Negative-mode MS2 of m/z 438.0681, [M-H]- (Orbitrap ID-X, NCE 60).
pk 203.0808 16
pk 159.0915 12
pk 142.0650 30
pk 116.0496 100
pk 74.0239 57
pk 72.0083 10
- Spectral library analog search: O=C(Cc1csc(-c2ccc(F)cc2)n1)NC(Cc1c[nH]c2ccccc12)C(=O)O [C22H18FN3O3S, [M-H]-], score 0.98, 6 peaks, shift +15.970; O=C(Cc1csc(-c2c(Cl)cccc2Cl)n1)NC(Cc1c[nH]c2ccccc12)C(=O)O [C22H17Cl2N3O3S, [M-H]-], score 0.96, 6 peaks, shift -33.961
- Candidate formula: C22H18ClN3O3S
- Note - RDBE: 15
